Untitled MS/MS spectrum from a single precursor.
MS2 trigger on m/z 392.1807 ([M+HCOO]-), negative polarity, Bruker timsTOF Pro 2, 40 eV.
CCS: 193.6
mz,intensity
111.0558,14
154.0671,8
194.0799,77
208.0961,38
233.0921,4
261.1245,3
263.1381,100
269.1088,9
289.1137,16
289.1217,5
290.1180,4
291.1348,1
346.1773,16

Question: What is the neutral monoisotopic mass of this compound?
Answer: 347.1821
Question: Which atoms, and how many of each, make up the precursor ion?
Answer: C17H25F3N3O4-
Question: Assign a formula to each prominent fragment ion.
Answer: 346.1773 C16H23F3N3O2-; 263.1381 C12H18F3N2O-; 208.0961 C9H13F3NO-; 194.0799 C8H11F3NO-; 111.0558 C5H7N2O-
Question: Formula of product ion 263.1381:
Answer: C12H18F3N2O-
Question: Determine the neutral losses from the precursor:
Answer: CH2O2 (formic acid from the adduct) to 346.1773
Question: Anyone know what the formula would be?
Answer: C16H24F3N3O2
Question: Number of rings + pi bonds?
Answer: 5
Question: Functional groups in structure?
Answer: amide, urea, pyrrolidine, trifluoromethyl
Question: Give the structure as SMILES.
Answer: O=C(NC1CC1)NC1CCN(C(=O)C2CCCC(C(F)(F)F)C2)C1
Question: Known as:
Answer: 3-cyclopropyl-1-{1-[3-(trifluoromethyl)cyclohexanecarbonyl]pyrrolidin-3-yl}urea
